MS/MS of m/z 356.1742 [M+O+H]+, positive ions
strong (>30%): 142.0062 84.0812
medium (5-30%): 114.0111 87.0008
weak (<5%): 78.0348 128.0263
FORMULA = C17H26ClN3O2
DIAGNOSTIC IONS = 84.0812 = tetrahydropyridinium (piperidine type)
RDBE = 6
GROUPS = amide; tertiary amine; piperidine; pyrrolidine; aryl chloride
SMILES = Cn1cc(Cl)cc1C(=O)N1CCC(OCCN2CCCC2)CC1
NAME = 1-(4-chloro-1-methyl-1H-pyrrole-2-carbonyl)-4-[2-(pyrrolidin-1-yl)ethoxy]piperidine
INSTRUMENT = Bruker timsTOF Pro 2
COLLISION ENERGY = 60 eV
CCS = 178.1
